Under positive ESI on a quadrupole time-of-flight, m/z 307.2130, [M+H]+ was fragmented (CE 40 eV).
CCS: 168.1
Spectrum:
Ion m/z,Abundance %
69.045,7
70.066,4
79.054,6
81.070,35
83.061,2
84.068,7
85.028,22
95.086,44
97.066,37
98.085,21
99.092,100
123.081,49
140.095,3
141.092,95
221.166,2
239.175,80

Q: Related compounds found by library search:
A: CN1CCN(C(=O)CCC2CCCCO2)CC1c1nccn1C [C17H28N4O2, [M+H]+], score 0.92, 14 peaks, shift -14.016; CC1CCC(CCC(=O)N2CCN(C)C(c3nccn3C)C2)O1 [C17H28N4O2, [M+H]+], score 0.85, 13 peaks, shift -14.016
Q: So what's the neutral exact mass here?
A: 306.2056
Q: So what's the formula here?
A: C16H26N4O2
Q: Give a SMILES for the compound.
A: CN1CCN(C(=O)CCC2CCCCO2)CC1c1ncc[nH]1
